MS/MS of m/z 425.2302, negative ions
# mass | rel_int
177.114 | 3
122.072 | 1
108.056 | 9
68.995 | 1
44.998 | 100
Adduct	[M+HCOO]-
Neutral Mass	380.2325
Candidate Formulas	C21H28N6O (-1.2 ppm), C23H31F3O (-1.8 ppm), C23H37ClS (+4.1 ppm); 21 CHNOPSFCl formulas within 5 ppm
Formula	C21H28N6O
Precursor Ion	C22H29N6O3-
Smiles	C1CN(c2ccnc(C)n2)CCN1C(=O)NC1CCCN(c2ccccc2)C1
Instrument	Orbitrap ID-X
Collision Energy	60% (normalized)
